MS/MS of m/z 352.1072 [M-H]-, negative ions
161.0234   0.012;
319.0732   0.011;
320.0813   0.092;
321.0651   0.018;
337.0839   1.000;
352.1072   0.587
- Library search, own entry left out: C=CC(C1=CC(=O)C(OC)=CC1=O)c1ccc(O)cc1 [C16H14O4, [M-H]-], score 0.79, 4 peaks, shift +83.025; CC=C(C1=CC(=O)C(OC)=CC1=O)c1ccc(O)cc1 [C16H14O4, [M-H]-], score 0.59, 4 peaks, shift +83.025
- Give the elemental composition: C14H19N5O4S
- Any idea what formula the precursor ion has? C14H18N5O4S-
- Product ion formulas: 337.0839 C13H15N5O4S-; 320.0813 C13H14N5O3S-
- Structure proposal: COc1cc(C(C)C)c(Oc2cnc(N)nc2N)cc1S(N)(=O)=O
- Identity: Gefapixant
- Instrument: Orbitrap ID-X
- Collision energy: 20% (normalized)
